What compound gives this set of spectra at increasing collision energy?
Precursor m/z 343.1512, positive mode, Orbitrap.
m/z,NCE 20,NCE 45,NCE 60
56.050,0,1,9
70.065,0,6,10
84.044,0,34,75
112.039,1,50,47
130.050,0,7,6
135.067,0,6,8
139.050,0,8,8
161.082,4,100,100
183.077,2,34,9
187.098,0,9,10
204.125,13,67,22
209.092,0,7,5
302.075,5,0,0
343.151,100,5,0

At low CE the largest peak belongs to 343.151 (C16H19N6O3+); by high CE, 161.082 (C8H9N4+) is largest.
1. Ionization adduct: [M+H]+
2. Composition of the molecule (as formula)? C16H18N6O3
3. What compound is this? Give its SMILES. O=C(CN1C(=O)CCC1=O)N1CCN(c2ncnc3[nH]ccc23)CC1
